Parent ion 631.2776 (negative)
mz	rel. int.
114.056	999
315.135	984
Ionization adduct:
[2M-H]-
Give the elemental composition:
C17H20N2O4
In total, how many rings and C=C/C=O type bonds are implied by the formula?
9
What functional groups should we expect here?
carboxylic acid; amide; lactam; benzene ring; pyrrolidine
Record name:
(2R)-1-{2-[4-(2-oxopyrrolidin-1-yl)phenyl]acetyl}pyrrolidine-2-carboxylic acid
Canonical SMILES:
C(C(=O)N1CCCC1C(=O)O)c1ccc(N2CCCC2=O)cc1
Instrument:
Bruker timsTOF Pro 2
Which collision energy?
40 eV
Collision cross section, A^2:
238.0
